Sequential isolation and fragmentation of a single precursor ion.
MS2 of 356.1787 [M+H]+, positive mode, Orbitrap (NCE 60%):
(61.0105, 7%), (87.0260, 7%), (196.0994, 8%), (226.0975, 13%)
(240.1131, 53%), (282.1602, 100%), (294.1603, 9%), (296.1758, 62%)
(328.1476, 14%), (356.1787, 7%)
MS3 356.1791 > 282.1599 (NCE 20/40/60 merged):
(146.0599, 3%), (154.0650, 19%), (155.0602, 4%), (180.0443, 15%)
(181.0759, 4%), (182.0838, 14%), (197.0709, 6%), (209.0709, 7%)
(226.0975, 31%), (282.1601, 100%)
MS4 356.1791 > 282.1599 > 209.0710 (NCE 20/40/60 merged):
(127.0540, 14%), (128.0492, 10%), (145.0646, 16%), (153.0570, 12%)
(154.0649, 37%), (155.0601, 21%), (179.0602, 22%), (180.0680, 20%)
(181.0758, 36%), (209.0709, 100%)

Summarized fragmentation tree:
C20H26N3OS+ -(C3H6S)-> C17H20N3O+ -(C4H11N)-> C13H9N2O+
- Formula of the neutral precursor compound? C20H25N3OS
- What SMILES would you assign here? CCC(C)NC(=O)c1ccc(-c2ccc(N3CCSCC3)nc2)cc1
- Identify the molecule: N-(BUTAN-2-YL)-4-[6-(THIOMORPHOLIN-4-YL)PYRIDIN-3-YL]BENZAMIDE
